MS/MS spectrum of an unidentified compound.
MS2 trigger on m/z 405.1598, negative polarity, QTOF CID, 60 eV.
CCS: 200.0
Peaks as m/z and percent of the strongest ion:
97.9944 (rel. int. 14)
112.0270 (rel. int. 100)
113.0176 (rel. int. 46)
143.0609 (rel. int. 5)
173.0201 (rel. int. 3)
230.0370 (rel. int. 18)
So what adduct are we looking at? [M+HCOO]-
Assigned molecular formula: C18H24N4O2S
Proposed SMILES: CNC(=O)CN(CC(C)C)C(=O)c1cccc(-n2ccnc2SC)c1
